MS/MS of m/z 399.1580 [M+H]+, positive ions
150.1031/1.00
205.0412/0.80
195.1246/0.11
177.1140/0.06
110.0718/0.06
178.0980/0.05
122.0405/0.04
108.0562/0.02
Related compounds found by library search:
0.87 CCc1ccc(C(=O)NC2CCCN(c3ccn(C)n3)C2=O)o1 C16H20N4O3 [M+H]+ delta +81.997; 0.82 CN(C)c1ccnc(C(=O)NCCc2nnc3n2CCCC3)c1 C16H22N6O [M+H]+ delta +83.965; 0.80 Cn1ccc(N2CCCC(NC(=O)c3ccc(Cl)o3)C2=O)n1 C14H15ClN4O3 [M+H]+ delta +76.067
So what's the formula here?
C19H19FN6O3
Note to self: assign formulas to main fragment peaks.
205.0412 C10H6FN2O2+; 195.1246 C9H15N4O+; 178.0980 C9H12N3O+; 177.1140 C9H13N4+; 150.1031 C8H12N3+; 110.0718 C5H8N3+
Deduced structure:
Cn1cc(N2CCCC(NC(=O)c3nn(-c4ccccc4F)cc3O)C2=O)cn1
Instrument:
Bruker timsTOF Pro 2
Energy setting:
40 eV
Collision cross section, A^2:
200.2
